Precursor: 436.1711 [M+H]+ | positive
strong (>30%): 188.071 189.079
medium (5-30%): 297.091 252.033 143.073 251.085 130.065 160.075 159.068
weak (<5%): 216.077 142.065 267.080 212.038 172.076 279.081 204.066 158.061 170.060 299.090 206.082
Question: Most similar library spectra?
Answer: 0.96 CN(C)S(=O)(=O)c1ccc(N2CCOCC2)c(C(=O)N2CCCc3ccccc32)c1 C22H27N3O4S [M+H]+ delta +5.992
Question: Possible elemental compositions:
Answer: C17H33F3NO2PS2 (-1.0 ppm), C21H26FN3O4S (+2.3 ppm), C17H26FN3O9 (-3.4 ppm), C29H25NOS (-4.3 ppm); 175 CHNOPSFCl formulas within 10 ppm
Question: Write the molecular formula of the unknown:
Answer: C21H26FN3O4S
Question: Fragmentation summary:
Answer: 252.033 C11H10NO4S+, 189.079 C11H11NO2+, 143.073 C10H9N+
Question: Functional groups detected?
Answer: amide; aniline nitrogen; sulfonamide; benzene ring; morpholine; aryl fluoride
Question: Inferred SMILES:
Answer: CN(C)S(=O)(=O)c1ccc(N2CCOCC2)c(C(=O)NCCc2ccc(F)cc2)c1
Question: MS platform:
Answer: Bruker timsTOF Pro 2
Question: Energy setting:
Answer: 40 eV
Question: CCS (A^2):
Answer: 200.4
